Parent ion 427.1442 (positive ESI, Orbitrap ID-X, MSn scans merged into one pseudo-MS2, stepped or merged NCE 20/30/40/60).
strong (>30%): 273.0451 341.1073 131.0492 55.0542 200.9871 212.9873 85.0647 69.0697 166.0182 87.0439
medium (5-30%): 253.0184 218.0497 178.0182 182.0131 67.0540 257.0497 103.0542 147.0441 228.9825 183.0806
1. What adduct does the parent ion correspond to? [M+H]+
2. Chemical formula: C22H28Cl2O4
3. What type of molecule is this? Benzenoids > Indanes > Indanones
4. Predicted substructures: carboxylic acid; ketone; benzene ring; aryl chloride
5. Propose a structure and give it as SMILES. CCCCC1(C2CCCC2)Cc2cc(OCCCC(=O)O)c(Cl)c(Cl)c2C1=O
6. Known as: DCPIB
